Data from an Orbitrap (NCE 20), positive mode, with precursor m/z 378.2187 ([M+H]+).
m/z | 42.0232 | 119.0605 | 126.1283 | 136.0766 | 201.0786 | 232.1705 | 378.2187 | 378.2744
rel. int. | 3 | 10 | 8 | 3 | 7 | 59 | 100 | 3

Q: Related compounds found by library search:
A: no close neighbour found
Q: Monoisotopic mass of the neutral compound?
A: 377.2103
Q: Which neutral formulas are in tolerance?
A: C17H33Cl2N5 (+0.3 ppm), C23H27N3O2 (+2.9 ppm), C18H33FNO4P (-4.5 ppm); 25 CHNOPSFCl formulas within 5 ppm
Q: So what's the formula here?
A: C23H27N3O2
Q: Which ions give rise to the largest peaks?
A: 232.1705 C15H22NO+, 201.0786 C12H11NO2+, 136.0766 C8H10NO+, 126.1283 C8H16N+, 119.0605 C7H7N2+
Q: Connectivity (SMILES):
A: N(C(=O)C(c1ccccc1)n1cnc2ccccc21)C1CCCCCC1CO
